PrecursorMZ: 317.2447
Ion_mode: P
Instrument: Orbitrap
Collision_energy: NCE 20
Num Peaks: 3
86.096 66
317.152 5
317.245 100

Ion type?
[M+H]+
Formula:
C17H28N6
Which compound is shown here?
{[7-(AZEPAN-1-YL)-5-METHYL-[1,2,4]TRIAZOLO[1,5-A]PYRIMIDIN-2-YL]METHYL}(METHYL)PROPYLAMINE
Write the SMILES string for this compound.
CCCN(C)Cc1nc2nc(C)cc(N3CCCCCC3)n2n1
